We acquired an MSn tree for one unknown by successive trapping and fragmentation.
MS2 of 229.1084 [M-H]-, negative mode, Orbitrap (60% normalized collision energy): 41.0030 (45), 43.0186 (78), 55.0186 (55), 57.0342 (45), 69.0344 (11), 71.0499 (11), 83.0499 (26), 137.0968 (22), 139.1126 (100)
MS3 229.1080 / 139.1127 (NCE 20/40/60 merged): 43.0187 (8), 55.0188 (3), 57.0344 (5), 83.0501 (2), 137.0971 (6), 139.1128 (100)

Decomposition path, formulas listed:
C11H17O5-, minus C2H2O4 gives C9H15O-
1. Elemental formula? C11H18O5
2. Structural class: Hydroxy acids and derivatives / Medium-chain hydroxy acids and derivatives
3. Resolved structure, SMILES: C=C(C(=O)O)C(CCCCCCO)C(=O)O
